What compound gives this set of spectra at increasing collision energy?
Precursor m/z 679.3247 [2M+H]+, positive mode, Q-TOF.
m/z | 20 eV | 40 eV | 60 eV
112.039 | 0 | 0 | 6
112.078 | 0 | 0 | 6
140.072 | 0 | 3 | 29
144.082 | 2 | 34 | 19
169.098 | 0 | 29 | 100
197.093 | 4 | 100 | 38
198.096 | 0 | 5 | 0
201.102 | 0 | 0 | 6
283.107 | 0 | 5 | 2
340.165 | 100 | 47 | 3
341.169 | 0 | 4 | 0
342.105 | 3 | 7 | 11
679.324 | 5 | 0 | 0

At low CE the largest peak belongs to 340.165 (C19H22N3O3+); by high CE, 169.098 (C8H13N2O2+) is largest.
Fragments	340.165 C19H22N3O3+, 197.093 C9H13N2O3+, 169.098 C8H13N2O2+, 144.082 C10H10N+, 140.072 C7H10NO2+
Formula	C19H21N3O3
Smiles	CCN1CC(C(=O)NCC(=O)Nc2cccc3ccccc23)CC1=O
